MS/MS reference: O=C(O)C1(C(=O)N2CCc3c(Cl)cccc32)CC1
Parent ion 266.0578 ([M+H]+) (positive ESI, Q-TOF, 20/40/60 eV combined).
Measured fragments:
#1 peak(95.013, 39) = C5H3O2+
#2 peak(113.024, 95) = C5H5O3+
#3 peak(117.058, 14) = C8H7N+
#4 peak(118.065, 10) = C8H8N+
#5 peak(119.074, 8) = C8H9N+
#6 peak(154.043, 100) = C8H9ClN+
#7 peak(162.011, 14) = C9H5ClN+
#8 peak(180.022, 16) = C9H7ClNO+
#9 peak(212.072, 17) = C13H10NO2+
#10 peak(213.079, 21) = C13H11NO2+
#11 peak(248.048, 58) = C13H11ClNO2+
#12 peak(266.059, 9) = C13H13ClNO3+
